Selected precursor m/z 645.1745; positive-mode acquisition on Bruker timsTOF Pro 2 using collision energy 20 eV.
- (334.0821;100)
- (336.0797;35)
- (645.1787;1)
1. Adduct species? [2M+Na]+
2. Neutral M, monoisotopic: 311.0924
3. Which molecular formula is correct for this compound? C15H18ClNO4
